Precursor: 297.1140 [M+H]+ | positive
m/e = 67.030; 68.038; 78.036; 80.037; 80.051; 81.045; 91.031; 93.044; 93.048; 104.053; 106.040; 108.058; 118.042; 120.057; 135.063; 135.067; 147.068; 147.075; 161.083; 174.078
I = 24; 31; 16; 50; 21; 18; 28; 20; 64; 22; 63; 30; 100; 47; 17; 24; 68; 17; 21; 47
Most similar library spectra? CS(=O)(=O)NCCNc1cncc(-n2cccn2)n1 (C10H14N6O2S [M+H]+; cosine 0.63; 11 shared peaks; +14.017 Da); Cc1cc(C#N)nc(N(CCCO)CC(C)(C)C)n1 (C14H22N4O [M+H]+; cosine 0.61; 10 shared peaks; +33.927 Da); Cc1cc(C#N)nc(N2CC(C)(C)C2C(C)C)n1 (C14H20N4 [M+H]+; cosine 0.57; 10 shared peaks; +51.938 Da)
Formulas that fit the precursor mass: C9H21N4O3PS (-1.6 ppm), C12H22Cl2N2O2 (+3.0 ppm), C11H16N6O2S (+4.0 ppm), C9H18FN4O4P (+5.9 ppm), C18H16O4 (+6.3 ppm); 37 CHNOPSFCl formulas within 10 ppm
Best-fit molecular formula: C11H16N6O2S
Which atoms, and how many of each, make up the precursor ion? C11H17N6O2S+
Propose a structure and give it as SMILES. CCS(=O)(=O)NCCNc1cncc(-n2cccn2)n1
Instrument: Bruker timsTOF Pro 2
Energy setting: 60 eV
CCS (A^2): 160.3
